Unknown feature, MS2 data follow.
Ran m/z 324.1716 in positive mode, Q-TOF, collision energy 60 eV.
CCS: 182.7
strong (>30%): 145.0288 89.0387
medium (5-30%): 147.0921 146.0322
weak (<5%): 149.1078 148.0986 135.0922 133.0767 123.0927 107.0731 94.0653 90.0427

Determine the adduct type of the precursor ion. [M+H]+. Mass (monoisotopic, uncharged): 323.1634. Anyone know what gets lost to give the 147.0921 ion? C10H11NO2. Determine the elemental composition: C19H21N3O2. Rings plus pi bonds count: 11. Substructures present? amide; benzene ring; pyrrolidine; furan; pyrazole. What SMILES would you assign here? Cc1nn(C)c(C)c1C1CCCN1C(=O)c1cc2ccccc2o1.
